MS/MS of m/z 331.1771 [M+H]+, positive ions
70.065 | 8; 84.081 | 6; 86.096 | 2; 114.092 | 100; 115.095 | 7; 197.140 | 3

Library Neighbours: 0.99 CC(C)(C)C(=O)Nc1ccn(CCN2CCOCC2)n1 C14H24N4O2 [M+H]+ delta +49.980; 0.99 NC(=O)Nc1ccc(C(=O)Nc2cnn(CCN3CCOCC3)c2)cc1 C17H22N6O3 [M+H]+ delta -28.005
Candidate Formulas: C17H22N4O3 (+1.9 ppm), C13H26F3N2O2P (+4.3 ppm), C9H27ClN8OS (-5.7 ppm), C13H28ClFN2O4 (-7.1 ppm); 38 CHNOPSFCl formulas within 10 ppm
Formula: C17H22N4O3
Smiles: Cc1ccc(O)c(C(=O)Nc2cnn(CCN3CCOCC3)c2)c1
Instrument: Bruker timsTOF Pro 2
Collision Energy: 40 eV
Ccs: 188.4
